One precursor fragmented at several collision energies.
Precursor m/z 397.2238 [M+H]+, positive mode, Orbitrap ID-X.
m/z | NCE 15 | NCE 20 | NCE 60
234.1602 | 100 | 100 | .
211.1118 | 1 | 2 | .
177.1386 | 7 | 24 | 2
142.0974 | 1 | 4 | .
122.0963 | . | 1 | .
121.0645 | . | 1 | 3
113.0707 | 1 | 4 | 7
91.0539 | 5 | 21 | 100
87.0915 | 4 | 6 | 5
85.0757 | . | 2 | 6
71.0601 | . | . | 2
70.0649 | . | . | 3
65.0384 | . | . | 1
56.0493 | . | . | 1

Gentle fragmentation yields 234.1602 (C13H20N3O+) as the main ion, while stronger fragmentation makes 91.0539 (C7H7+) the main ion.
- Fragment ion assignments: 234.1602 C13H20N3O+, 177.1386 C11H17N2+, 91.0539 C7H7+
- What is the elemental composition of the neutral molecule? C22H28N4O3
- Annotated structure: COc1cccc(CNC(=O)N2CCN(C(=O)N(C)Cc3ccccc3)CC2)c1
